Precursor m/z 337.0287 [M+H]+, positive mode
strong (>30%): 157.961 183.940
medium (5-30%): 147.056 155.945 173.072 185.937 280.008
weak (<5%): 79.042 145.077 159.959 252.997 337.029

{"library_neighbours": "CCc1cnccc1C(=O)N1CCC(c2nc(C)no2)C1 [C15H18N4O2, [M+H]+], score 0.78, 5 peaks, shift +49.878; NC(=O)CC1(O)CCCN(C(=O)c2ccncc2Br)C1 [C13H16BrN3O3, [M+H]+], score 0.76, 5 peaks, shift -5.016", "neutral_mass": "336.0222", "formula": "C13H13BrN4O2", "groups": "amide; pyridine; pyrrolidine; aryl bromide", "smiles": "Cc1noc(C2CCN(C(=O)c3ccncc3Br)C2)n1", "instrument": "Bruker timsTOF Pro 2", "collision_energy": "40 eV", "ccs": "170.0"}
